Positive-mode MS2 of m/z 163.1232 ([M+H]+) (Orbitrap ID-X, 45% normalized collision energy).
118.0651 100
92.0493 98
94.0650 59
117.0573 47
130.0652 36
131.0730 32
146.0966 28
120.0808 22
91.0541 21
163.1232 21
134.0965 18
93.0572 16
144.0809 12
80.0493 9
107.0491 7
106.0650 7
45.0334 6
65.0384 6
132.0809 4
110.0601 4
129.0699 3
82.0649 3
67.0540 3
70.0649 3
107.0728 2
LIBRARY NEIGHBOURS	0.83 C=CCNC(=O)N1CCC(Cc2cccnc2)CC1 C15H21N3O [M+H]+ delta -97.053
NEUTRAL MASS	162.1157
FORMULA	C10H14N2
FRAGMENTS	118.0651 C8H8N+; 94.0650 C6H8N+; 92.0493 C6H6N+
CLASS	Alkaloids and derivatives
SMILES	c1cncc(C2CCCCN2)c1
NAME	3-(piperidin-2-yl)pyridine
